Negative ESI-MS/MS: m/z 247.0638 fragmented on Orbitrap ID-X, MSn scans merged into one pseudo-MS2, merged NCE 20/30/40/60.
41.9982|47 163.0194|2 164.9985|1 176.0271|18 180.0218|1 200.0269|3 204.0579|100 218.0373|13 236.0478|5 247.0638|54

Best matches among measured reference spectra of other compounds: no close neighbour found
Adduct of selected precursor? [M-H]-
Neutral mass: 248.0716
Suggest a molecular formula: C13H13ClN2O
Calculated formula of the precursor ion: C13H12ClN2O-
Assign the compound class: Indoles and derivatives / Carbazoles
Give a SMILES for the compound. NC(=O)C1CCCc2c1[nH]c1ccc(Cl)cc21
